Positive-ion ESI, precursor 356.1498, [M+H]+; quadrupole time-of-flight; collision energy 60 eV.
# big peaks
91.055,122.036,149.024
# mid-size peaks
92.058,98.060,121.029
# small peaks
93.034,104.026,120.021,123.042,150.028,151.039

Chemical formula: C20H21NO5. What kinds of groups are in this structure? carboxylic acid, amide, methoxy, benzene ring, pyrrolidine. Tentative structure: COc1cc(C(=O)N2CCC(C(=O)O)C2)ccc1OCc1ccccc1. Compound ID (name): 1-[4-(benzyloxy)-3-methoxybenzoyl]pyrrolidine-3-carboxylic acid.
